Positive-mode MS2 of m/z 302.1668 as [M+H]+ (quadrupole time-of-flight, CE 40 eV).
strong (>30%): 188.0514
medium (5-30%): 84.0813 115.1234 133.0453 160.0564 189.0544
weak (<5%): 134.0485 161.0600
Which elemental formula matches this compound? C17H20FN3O. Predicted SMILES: CNC1CCN(C(=O)c2c[nH]cc2-c2ccc(F)cc2)CC1. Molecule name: 1-[4-(4-fluorophenyl)-1H-pyrrole-3-carbonyl]-N-methylpiperidin-4-amine.
